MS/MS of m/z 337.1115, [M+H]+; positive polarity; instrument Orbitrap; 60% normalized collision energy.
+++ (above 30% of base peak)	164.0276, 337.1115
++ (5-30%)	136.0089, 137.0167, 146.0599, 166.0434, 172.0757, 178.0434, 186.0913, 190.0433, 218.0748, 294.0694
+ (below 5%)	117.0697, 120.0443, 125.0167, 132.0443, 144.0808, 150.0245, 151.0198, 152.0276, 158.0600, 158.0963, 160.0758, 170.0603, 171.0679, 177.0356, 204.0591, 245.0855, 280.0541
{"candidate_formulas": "C18H16N4OS (-0.8 ppm), C11H13FN10S (+3.8 ppm), C13H20O10 (-4.2 ppm); 38 CHNOPSFCl formulas within 5 ppm", "formula": "C18H16N4OS", "smiles": "c1ccc2oc(C3CCCN(c4nc5cnccc5s4)C3)nc2c1"}
